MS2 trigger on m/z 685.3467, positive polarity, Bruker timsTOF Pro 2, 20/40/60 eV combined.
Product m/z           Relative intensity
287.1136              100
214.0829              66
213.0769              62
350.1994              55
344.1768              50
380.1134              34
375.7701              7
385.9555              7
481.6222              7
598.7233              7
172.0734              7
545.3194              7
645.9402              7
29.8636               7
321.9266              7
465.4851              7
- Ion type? [2M+H]+
- Anyone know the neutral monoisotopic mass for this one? 342.1692
- Give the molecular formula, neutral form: C18H22N4O3
- Which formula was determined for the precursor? C36H45N8O6+
- Formula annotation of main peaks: 287.1136 C14H15N4O3+; 213.0769 C11H9N4O+
- rdbe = 10
- Substructures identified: ester; amide; methoxy; benzene ring
- Translate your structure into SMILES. COC(=O)CC1Cc2ccccc2N1C(=O)c1ncn(C(C)(C)C)n1
